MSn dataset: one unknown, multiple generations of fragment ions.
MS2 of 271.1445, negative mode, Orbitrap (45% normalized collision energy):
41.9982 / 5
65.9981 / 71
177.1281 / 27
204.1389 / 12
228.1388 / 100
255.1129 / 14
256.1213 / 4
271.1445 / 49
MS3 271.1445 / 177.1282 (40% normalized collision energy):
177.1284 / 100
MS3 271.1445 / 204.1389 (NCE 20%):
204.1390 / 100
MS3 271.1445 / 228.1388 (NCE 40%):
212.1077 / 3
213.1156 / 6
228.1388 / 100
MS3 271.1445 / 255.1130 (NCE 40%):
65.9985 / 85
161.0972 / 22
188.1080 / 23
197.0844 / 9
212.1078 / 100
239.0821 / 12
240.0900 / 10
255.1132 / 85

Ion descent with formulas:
C16H19N2O2-, minus C4H2N2O gives C12H17O-
C16H19N2O2-, minus C3HNO gives C13H18NO-
C16H19N2O2-, minus CHNO gives C15H18NO-
C16H19N2O2-, minus CH4 gives C15H15N2O2-
- Precursor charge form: [M-H]-
- Deduce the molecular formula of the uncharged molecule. C16H20N2O2
- Any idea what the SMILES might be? CC(C)c1cc(C=C(C#N)C(N)=O)cc(C(C)C)c1O
